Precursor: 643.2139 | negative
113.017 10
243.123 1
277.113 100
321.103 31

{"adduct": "[2M-H]-", "neutral_mass": "322.1100", "formula": "C14H18N4O3S", "precursor_ion": "C28H35N8O6S2-", "fragments": "321.103 C14H17N4O3S-; 277.113 C13H17N4OS-; 113.017 C4H5N2S-", "groups": "carboxylic acid; amide; pyrazole; thiazole", "smiles": "Cc1nn(C)c(C)c1C(C)C(=O)NCc1nc(C(=O)O)cs1", "instrument": "Bruker timsTOF Pro 2", "collision_energy": "40 eV", "ccs": "242.8"}
